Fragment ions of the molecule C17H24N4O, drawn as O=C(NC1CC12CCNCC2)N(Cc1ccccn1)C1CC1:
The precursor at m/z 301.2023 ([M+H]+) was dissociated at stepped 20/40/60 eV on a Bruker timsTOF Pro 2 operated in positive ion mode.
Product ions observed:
92.050/417 "C6H6N+"; 93.058/182 "C6H7N+"; 110.097/62 "C7H12N+"; 117.058/50 "C8H7N+"; 132.082/87 "C9H10N+"; 149.108/1000 "C9H13N2+"; 153.103/296 "C8H13N2O+"; 175.088/101 "C10H11N2O+"; 301.203/730 "C17H25N4O+"
